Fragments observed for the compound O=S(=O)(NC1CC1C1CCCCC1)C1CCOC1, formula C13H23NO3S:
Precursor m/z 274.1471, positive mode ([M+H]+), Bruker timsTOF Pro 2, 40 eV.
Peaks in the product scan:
#Ion m/z,I,Annotation
67.056,5,C5H7+
69.034,21,C4H5O+
71.049,2,C4H7O+
77.039,18,C6H5+
79.055,13,C6H7+
81.070,100,C6H9+
93.069,12,C7H9+
96.011,3,CH6NO2S+
96.082,45,C6H10N+
97.101,3,C7H13+
107.086,6,C8H11+
124.113,2,C8H14N+
139.135,3,C9H17N+
140.143,5,C9H18N+
